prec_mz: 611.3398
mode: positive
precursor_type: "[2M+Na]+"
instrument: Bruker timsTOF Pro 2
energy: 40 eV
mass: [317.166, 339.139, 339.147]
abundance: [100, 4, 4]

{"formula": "C16H23FN2O2"}
